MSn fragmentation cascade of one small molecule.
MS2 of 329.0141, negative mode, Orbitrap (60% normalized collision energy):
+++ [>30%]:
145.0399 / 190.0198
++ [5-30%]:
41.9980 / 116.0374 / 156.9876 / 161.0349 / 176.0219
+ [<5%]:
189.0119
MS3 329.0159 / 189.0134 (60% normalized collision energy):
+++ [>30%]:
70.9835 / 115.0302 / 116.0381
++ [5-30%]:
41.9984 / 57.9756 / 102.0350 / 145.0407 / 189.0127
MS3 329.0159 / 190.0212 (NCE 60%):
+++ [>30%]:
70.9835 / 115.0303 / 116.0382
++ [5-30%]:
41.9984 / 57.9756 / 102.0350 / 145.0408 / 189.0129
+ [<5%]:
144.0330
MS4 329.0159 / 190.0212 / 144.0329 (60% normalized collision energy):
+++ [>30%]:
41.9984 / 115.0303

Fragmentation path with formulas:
C16H10ClN2O2S-, minus C7H5ClO gives C9H5N2OS-
C16H10ClN2O2S-, minus C7H4ClO gives C9H6N2OS-, minus CH2S gives C8H4N2O-
- What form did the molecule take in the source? [M-H]-
- Suggest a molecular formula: C16H11ClN2O2S
- Connectivity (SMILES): O=C(CSc1nc(=O)c2ccccc2[nH]1)c1ccc(Cl)cc1
